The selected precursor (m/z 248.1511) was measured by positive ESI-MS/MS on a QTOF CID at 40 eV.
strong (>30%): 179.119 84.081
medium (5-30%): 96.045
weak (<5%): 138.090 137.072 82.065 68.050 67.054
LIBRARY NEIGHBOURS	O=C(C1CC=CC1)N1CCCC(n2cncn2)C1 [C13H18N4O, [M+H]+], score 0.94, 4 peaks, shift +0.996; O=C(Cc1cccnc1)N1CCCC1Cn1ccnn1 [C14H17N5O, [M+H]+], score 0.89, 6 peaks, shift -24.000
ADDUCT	[M+H]+
NEUTRAL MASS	247.1433
FORMULA	C12H17N5O
RDBE	7
GROUPS	amide; nitrile; pyrrolidine
SMILES	N#CCCCC(=O)N1CCCC1Cn1ccnn1
